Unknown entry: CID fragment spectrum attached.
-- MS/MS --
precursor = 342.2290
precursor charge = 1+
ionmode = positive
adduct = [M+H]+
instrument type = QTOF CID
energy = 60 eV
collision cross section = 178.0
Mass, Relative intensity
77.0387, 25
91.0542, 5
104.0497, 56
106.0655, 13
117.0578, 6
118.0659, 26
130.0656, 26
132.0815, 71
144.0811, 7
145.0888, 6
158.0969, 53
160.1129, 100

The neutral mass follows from [M+H]+ as 342.2290 - 1.0073 = 341.2217 Da.
10 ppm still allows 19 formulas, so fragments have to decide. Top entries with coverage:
C19H27N5O +0.5 ppm, 100%
C16H28FN5O2 -2.9 ppm, 78%
C17H32N3O2P -4.4 ppm, 78%
Top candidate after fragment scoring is C19H27N5O at +0.5 ppm with RDBE 9.
Identify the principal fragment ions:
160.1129 C11H14N+, loss of C8H14N4O
158.0969 C11H12N+, loss of C8H16N4O
132.0815 C9H10N+, loss of C10H18N4O
118.0659 C8H8N+, loss of C11H20N4O
104.0497 C7H6N+, loss of C12H22N4O
Bond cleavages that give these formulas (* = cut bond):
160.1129 *C1CCCN(c2ccccc2)C1
158.0969 *C1CCCN(c2ccccc2)C1
This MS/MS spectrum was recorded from CN(C(=O)NCCCn1ccnc1)C1CCCN(c2ccccc2)C1, which has the formula C19H27N5O.
